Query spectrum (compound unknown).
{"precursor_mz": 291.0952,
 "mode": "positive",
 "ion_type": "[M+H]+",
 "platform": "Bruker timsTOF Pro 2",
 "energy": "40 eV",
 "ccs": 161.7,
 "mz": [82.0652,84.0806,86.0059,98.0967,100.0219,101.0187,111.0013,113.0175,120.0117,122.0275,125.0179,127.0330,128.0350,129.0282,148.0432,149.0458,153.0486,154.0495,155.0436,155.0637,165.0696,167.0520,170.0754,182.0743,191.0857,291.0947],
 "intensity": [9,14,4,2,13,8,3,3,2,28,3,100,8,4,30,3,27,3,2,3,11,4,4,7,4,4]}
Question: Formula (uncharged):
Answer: C10H18N4O2S2
Question: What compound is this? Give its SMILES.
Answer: NS(=O)(=O)CCCN1CCN(c2nccs2)CC1
